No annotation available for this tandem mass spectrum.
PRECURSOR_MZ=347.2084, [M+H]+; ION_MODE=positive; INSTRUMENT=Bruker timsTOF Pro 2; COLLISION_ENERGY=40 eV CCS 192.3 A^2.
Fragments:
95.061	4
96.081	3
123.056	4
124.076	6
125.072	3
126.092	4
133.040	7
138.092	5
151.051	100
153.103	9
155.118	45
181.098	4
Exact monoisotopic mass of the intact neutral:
346.2005
Based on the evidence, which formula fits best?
C18H26N4O3
Rings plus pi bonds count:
8
What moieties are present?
lactam; urea; pyridine; piperidine
SMILES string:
Cc1cnc(OC(C)C)c(NC(=O)N2CCCC3C(=O)N(C)CC32)c1
